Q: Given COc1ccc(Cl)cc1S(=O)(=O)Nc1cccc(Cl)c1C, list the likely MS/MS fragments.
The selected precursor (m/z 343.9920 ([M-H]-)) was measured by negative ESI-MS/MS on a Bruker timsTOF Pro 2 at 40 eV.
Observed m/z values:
111.001, Intensität 100; 125.988, Intensität 22; 139.019, Intensität 20; 140.028, Intensität 43; 141.012, Intensität 31; 141.983, Intensität 54; 189.950, Intensität 4; 204.974, Intensität 14; 228.021, Intensität 7; 229.030, Intensität 11; 264.000, Intensität 36; 327.960, Intensität 3; 343.991, Intensität 15
CCS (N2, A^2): 170.7
